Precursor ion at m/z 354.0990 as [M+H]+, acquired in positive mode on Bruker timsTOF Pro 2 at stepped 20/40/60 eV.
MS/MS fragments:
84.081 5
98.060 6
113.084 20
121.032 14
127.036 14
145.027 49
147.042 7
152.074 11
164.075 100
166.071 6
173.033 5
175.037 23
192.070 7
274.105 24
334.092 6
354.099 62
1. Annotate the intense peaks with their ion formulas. 274.105 C13H15F3NO2+, 164.075 C6H14NO2S+, 145.027 C7H4F3+
2. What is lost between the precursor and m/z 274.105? CH4O2S
3. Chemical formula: C14H18F3NO4S
4. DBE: 5
5. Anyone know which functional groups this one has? amide; benzene ring; trifluoromethyl
6. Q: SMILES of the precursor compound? CC(CS(C)(=O)=O)N(C)C(=O)COc1ccc(C(F)(F)F)cc1
